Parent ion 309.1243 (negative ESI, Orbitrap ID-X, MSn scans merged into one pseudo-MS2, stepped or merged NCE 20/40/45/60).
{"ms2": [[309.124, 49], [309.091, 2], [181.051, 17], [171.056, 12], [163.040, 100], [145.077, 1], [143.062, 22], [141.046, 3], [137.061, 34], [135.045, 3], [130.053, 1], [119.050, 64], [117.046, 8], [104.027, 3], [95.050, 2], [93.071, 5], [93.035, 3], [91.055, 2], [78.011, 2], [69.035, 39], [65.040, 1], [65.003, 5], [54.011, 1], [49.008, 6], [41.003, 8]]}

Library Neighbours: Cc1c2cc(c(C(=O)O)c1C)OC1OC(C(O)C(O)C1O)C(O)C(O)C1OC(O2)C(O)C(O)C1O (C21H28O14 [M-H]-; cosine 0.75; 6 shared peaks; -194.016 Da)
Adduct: [M-H]-
Formula: C18H18N2O3
Fragments: 171.056 C10H7N2O-, 163.040 C9H7O3-, 143.062 C9H7N2-, 137.061 C8H9O2-, 119.050 C8H7O-, 117.046 C7H5N2-, 93.071 C7H9-, 41.003 C2HO-
Smiles: CCc1cc(C(=O)Cc2nc3ccccc3n2C)c(O)cc1O
